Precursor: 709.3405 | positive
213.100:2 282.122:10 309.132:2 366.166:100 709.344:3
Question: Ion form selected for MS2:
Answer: [2M+Na]+
Question: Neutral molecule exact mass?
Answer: 343.1757
Question: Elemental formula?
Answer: C16H21N7O2
Question: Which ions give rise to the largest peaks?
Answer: 282.122 C14H17N3NaO2+
Question: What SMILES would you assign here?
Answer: CC(NC(=O)N1CC2CC(C1)c1cccc(=O)n1C2)c1nnnn1C
Question: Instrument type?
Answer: Bruker timsTOF Pro 2
Question: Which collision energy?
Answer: stepped 20/40/60 eV
Question: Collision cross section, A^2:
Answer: 249.2
